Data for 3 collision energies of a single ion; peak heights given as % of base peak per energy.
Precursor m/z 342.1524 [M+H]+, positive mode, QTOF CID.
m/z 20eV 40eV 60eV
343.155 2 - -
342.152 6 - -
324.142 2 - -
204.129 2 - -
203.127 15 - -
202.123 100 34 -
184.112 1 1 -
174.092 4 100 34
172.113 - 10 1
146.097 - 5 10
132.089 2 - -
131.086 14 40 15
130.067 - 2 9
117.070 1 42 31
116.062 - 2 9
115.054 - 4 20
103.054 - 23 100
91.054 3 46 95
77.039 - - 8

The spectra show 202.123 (C13H16NO+) as the strongest signal at low energy, with 103.054 (C8H7+) taking its place at high energy.
Label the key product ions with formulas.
202.123 C13H16NO+, 174.092 C11H12NO+, 146.097 C10H12N+, 131.086 C10H11+, 117.070 C9H9+, 115.054 C9H7+, 103.054 C8H7+, 91.054 C7H7+
Formula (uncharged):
C20H23NO2S
Putative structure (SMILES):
O=C(NCCS(=O)Cc1ccccc1)C1(c2ccccc2)CCC1
